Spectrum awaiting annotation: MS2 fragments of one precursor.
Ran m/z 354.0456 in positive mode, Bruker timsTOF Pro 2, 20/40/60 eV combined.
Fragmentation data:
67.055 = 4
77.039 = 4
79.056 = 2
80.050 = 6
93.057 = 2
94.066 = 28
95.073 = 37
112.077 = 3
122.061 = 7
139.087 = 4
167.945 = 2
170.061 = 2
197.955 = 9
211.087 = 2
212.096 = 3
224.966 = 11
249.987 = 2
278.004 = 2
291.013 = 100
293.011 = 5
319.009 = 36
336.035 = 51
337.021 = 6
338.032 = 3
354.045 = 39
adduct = [M+H]+
formula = C14H16BrN3O3
smiles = NC(=O)CC1(O)CCCN(c2noc3ccc(Br)cc23)C1
